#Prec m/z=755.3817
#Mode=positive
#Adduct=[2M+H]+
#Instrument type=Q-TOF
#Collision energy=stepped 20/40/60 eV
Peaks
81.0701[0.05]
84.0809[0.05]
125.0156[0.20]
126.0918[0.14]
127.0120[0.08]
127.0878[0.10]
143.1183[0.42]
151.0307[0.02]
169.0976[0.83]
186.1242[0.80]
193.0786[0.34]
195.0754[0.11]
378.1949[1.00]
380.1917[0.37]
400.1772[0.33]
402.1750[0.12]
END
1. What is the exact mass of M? 377.1870
2. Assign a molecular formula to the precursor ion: C40H57Cl2N6O4+
3. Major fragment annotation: 378.1949 C20H29ClN3O2+, 193.0786 C12H14Cl+, 186.1242 C8H16N3O2+, 169.0976 C8H13N2O2+, 143.1183 C7H15N2O+, 127.0878 C6H11N2O+, 126.0918 C7H12NO+, 125.0156 C7H6Cl+
4. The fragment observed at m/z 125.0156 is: C7H6Cl+
5. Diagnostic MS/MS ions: 125.0156 = chlorobenzyl; 84.0809 = tetrahydropyridinium (piperidine type)
6. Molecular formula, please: C20H28ClN3O2
7. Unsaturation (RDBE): 8
8. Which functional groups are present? amide; urea; benzene ring; piperidine; aryl chloride
9. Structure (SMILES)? CC(=O)N1CCC(NC(=O)NC(c2cccc(Cl)c2)C2CCCC2)CC1
